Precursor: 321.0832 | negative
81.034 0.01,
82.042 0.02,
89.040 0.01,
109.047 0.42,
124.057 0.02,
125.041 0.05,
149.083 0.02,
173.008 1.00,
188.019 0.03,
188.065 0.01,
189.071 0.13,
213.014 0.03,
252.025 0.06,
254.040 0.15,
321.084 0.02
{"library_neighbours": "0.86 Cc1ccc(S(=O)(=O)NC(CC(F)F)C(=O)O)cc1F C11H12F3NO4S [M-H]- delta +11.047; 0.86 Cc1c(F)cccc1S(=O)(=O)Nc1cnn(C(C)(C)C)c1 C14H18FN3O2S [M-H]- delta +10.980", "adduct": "[M-H]-", "neutral_mass": "322.0900", "formula": "C14H15FN4O2S", "precursor_ion": "C14H14FN4O2S-", "rdbe": "9", "smiles": "Cc1cc(F)cc(S(=O)(=O)Nc2ccn(CCCC#N)n2)c1", "instrument": "Bruker timsTOF Pro 2", "collision_energy": "40 eV", "ccs": "172.8"}
